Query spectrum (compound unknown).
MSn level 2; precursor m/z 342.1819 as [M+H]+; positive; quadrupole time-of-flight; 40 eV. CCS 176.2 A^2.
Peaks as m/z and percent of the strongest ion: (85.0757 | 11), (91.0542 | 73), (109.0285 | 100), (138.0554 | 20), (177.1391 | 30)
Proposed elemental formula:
C19H23N3O3
Name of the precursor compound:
N-[2-(4-benzylpiperazin-1-yl)-2-oxoethyl]-3-methylfuran-2-carboxamide
Any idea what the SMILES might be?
Cc1ccoc1C(=O)NCC(=O)N1CCN(Cc2ccccc2)CC1
